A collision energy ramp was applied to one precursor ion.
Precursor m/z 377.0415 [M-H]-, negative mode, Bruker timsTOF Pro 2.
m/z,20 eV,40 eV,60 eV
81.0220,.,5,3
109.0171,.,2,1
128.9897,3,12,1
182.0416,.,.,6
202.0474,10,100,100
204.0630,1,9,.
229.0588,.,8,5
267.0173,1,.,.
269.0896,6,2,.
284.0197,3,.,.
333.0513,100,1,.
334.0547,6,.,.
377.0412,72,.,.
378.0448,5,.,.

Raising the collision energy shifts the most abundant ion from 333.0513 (C16H11F2N2O2S-) to 202.0474 (C12H6F2N-).
Which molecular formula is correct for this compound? C17H12F2N2O4S. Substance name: 4-({4',5-difluoro-[1,1'-biphenyl]-2-yl}sulfamoyl)-1H-pyrrole-2-carboxylic acid. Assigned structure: O=C(O)c1cc(S(=O)(=O)Nc2ccc(F)cc2-c2ccc(F)cc2)c[nH]1.
